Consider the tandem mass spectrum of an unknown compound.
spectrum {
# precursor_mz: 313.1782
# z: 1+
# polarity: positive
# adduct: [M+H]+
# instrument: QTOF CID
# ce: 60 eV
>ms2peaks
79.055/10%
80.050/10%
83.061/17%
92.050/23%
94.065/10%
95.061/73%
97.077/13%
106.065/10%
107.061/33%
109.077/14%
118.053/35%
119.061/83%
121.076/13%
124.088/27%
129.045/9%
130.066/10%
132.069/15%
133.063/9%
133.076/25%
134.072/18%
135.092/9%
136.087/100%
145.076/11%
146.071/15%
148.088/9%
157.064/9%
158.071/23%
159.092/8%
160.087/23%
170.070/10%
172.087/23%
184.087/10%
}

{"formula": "C16H20N6O", "smiles": "Cn1cc(C2NC(=O)CCC2Nc2ccnc(C3CC3)n2)cn1"}
